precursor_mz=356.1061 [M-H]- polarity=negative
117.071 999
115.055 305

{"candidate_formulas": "C20H20ClNO3 (+0.6 ppm), C14H23F3NO2PS (-1.5 ppm), C11H21F2N5O2S2 (+8.1 ppm), C7H17F5N7O2P (+9.0 ppm); 86 CHNOPSFCl formulas within 10 ppm", "formula": "C20H20ClNO3", "rdbe": "11", "smiles": "Cc1cc(Cl)c(C(=O)N2CC(C(=O)O)C(c3ccccc3)C2)cc1C", "instrument": "Bruker timsTOF Pro 2", "collision_energy": "60 eV", "ccs": "190.4"}
